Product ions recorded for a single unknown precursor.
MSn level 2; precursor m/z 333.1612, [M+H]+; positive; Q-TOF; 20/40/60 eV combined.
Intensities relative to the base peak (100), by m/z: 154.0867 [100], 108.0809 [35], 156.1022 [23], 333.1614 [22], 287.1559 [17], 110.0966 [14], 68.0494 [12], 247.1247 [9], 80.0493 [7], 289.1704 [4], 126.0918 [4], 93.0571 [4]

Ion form [M+H]+; neutral M computed as 333.1612 - 1.0073 = 332.1539.
For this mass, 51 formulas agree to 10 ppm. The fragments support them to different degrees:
C18H21FN2O3 +0.9 ppm, 98%
C12H22FN6O2P +4.0 ppm, 93%
C21H20N2O2 +4.4 ppm, 89%
C11H18F2N8O2 +5.6 ppm, 93%
C13H24N4O4S +6.3 ppm, 93%
Fragments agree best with C18H21FN2O3, which has 9 rings plus double bonds and a +0.9 ppm error.
Product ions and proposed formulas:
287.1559 C17H20FN2O+, loss of formic acid (or H2O + CO) (CH2O2)
247.1247 C14H16FN2O+, loss of C4H6O2
156.1022 C8H14NO2+, loss of C10H8FNO
154.0867 C8H12NO2+, loss of C10H10FNO
110.0966 C7H12N+, loss of C11H10FNO3
108.0809 C7H10N+, loss of C11H12FNO3
68.0494 C4H6N+, loss of C14H16FNO3
Which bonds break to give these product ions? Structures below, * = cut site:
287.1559 *C1CCC(C(=O)N2CCc3ccc(F)cc3C2)N1C1CC1
156.1022 *C1CCC(C(=O)O)N1C1CC1
154.0867 *C1CCC(C(=O)O)N1C1CC1
110.0966 *C1CCC(*)N1C1CC1
The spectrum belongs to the C18H21FN2O3 compound O=C(O)C1CCC(C(=O)N2CCc3ccc(F)cc3C2)N1C1CC1.
